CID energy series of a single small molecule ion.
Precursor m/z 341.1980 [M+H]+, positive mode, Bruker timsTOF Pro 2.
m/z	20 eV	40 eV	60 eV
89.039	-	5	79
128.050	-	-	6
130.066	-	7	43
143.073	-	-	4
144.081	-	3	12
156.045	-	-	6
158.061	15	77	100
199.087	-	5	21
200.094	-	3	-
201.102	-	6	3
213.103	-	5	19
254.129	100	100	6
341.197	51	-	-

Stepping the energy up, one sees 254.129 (C15H16N3O+) lose its lead to 158.061 (C10H8NO+).
Which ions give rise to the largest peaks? 254.129 C15H16N3O+; 213.103 C13H13N2O+; 199.087 C12H11N2O+; 158.061 C10H8NO+; 130.066 C9H8N+. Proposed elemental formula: C19H24N4O2. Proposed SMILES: Cn1c(C(=O)N(CCC#N)CCN2CCOCC2)cc2ccccc21.
